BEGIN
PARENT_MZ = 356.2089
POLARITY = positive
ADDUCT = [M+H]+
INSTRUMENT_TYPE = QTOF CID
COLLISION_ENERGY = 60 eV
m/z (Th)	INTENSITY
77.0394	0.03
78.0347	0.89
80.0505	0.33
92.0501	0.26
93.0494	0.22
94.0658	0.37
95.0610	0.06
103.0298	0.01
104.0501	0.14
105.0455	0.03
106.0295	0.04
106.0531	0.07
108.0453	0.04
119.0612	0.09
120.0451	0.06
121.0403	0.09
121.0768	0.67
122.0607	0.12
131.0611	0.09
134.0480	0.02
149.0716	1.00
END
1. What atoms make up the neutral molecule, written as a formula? C19H25N5O2
2. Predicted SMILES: CCc1nnc(C23CCCC2CN(C(=O)c2cccnc2N(C)C)C3)o1
